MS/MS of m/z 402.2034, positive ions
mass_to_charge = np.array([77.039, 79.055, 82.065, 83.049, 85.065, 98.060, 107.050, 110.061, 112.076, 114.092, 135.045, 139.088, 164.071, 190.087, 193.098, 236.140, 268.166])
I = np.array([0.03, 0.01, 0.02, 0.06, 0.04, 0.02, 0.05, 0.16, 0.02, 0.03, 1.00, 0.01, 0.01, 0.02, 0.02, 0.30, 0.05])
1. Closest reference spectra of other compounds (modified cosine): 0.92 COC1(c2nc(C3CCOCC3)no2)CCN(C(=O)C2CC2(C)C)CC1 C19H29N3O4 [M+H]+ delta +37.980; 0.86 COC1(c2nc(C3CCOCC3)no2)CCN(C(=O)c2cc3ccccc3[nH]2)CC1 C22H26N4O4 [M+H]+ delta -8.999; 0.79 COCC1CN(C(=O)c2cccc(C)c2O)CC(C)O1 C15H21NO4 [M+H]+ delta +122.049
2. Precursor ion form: [M+H]+
3. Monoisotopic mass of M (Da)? 401.1951
4. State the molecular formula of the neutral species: C21H27N3O5
5. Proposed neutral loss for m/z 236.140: C9H10O3
6. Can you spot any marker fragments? 77.039 = phenyl
7. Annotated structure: O=C(c1cc(C)ccc1O)N1CCC(OC)(c2nc(C3CCOCC3)no2)CC1
8. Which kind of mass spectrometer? Bruker timsTOF Pro 2
9. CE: 40 eV
10. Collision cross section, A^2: 194.7
